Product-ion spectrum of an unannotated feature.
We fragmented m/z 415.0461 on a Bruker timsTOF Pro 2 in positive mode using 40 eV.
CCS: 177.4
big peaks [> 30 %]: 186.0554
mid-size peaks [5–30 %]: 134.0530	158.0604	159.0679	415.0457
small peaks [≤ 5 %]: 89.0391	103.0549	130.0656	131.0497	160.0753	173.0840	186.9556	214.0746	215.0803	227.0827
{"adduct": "[M+H]+", "precursor_ion": "C20H17BrFN2O2+", "formula": "C20H16BrFN2O2", "rdbe": "13", "smiles": "Cn1cc(C(=O)NC2CC2c2ccc(Br)c(F)c2)c2ccccc2c1=O"}
